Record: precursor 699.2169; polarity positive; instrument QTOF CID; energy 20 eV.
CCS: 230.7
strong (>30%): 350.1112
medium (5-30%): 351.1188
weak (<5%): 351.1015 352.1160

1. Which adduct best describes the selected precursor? [2M+H]+
2. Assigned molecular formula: C17H14F3N3O2
3. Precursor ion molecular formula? C34H29F6N6O4+
